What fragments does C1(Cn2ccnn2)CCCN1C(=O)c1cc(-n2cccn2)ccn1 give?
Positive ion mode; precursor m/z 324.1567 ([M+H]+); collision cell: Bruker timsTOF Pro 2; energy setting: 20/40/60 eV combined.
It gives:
30-100%: 144.056 255.125 | 5-30%: 69.045 76.019 172.051 324.157 | 0-5%: 117.045 241.108
Collision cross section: 171.4
